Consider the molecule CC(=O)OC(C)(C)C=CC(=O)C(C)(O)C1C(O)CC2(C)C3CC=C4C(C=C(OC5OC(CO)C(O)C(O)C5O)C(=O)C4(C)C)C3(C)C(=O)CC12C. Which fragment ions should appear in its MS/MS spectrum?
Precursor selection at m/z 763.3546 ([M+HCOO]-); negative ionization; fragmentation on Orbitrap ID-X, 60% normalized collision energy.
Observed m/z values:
MZ=383.1851|INT=9.2 = C23H27O5-
MZ=201.0916|INT=49.3 = C13H13O2-
MZ=187.0760|INT=28.1 = C12H11O2-
MZ=186.0683|INT=16.2 = C12H10O2-
MZ=173.0967|INT=5.3 = C12H13O-
MZ=163.0763|INT=6.4 = C10H11O2-
MZ=159.0812|INT=5.3 = C11H11O-
MZ=137.0605|INT=20.9 = C8H9O2-
MZ=135.0812|INT=8.4 = C9H11O-
MZ=121.0656|INT=9.8 = C8H9O-
MZ=111.0812|INT=6.7 = C7H11O-
MZ=109.0656|INT=6.7 = C7H9O-
MZ=85.0655|INT=6.2 = C5H9O-
MZ=85.0291|INT=7.8 = C4H5O2-
MZ=71.0135|INT=13.0 = C3H3O2-
MZ=59.0134|INT=100.0 = C2H3O2-
